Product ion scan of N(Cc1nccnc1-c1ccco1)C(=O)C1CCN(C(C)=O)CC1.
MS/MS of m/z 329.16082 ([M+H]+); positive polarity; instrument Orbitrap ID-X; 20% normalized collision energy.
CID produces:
strong (>30%): 112.07547 [C6H10NO+] 329.16051 [C17H21N4O3+]
medium (5-30%): 126.09109 [C7H12NO+] 154.08600 [C8H12NO2+] 159.05508 [C9H7N2O+] 176.08176 [C9H10N3O+] 311.15020 [C17H19N4O2+]
